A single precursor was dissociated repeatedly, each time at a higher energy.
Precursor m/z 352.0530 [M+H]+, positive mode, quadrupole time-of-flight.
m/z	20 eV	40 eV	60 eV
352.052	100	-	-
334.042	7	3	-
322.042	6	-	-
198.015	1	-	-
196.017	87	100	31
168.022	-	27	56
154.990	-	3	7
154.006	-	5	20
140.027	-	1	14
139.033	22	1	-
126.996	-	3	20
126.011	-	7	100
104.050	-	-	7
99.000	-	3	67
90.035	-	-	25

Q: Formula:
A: C15H14ClN3O3S
Q: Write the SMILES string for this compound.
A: Clc1ccc(NC(C)=O)cc1C(=O)Nc1nc2c(s1)COCC2
